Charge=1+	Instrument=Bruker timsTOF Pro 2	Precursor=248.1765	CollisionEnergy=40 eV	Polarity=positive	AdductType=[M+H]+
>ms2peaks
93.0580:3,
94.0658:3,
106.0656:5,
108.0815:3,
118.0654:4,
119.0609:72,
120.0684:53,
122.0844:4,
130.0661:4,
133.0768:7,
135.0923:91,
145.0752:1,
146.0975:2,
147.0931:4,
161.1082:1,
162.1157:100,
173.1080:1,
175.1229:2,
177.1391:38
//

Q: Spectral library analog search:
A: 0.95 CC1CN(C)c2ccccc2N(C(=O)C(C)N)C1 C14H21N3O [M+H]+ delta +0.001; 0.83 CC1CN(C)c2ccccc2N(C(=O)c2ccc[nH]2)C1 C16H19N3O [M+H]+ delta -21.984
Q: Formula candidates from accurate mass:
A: C14H21N3O (+3.1 ppm), C13H26ClNO (-4.3 ppm), C7H18FN9 (+9.3 ppm); 5 CHNOPSFCl formulas within 10 ppm
Q: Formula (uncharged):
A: C14H21N3O
Q: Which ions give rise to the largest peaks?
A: 162.1157 C10H14N2+, 135.0923 C8H11N2+, 119.0609 C7H7N2+
Q: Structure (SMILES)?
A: C1C(C)CN(C)c2ccccc2N1C(=O)CNC
